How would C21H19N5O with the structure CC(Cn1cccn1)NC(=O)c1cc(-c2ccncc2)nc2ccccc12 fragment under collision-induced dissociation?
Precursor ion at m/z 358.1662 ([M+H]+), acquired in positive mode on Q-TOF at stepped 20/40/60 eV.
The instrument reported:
strong (>30%): 205.0771 [C14H9N2+] 206.0843 [C14H10N2+] 358.1686 [C21H20N5O+]
medium (5-30%): 233.0739 [C15H9N2O+] 250.0992 [C15H12N3O+] 290.1300 [C18H16N3O+]
weak (<5%): 178.0658 232.0883 [C15H10N3+]
Ion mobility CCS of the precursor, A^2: 193.3
